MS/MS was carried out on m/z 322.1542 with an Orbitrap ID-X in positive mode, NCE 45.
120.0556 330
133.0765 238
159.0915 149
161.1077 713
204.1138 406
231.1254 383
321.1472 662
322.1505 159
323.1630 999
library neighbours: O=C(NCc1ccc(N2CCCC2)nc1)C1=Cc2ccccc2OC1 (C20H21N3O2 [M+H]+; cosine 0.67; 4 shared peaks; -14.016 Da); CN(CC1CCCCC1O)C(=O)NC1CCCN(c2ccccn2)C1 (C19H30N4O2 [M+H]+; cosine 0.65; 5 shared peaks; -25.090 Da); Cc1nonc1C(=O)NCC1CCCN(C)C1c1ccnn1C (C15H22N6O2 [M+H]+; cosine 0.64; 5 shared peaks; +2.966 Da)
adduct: [M]+
formula: C17H18N6O
